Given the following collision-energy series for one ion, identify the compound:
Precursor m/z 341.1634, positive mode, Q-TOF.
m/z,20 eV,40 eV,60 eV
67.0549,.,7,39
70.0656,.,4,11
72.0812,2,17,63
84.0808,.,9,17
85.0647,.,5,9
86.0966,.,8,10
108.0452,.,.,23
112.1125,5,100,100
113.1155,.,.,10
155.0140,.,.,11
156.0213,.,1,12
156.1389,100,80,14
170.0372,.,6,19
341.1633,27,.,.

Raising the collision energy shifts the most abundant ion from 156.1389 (C9H18NO+) to 112.1125 (C7H14N+).
1. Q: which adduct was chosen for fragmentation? [M+H]+
2. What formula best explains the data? C17H25ClN2O3
3. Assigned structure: COc1ccc(NC(=O)C(NC2CCOCC2)C(C)C)cc1Cl
